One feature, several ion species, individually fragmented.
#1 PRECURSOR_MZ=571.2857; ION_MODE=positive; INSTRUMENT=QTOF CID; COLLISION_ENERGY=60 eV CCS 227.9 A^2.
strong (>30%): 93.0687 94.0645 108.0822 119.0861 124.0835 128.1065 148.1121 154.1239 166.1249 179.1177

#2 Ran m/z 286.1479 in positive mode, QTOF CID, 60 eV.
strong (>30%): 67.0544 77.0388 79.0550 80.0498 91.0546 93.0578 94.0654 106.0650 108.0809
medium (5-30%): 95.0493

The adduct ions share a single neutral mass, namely 285.1392 from 571.2857 as [2M+H]+; 285.1406 from 286.1479 as [M+H]+.
1. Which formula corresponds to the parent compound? C14H23NO3S
2. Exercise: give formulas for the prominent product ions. from the [2M+H]+ precursor, 154.1239 C9H16NO+, 119.0861 C9H11+, 108.0822 C7H10N+, 94.0645 C6H8N+, 93.0687 C7H9+
3. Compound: 2-cyclobutylmethanesulfonyl-1-cyclopropyl-5-oxa-2-azaspiro[3.4]octane
4. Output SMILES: O=S(=O)(CC1CCC1)N1CC2(CCCO2)C1C1CC1
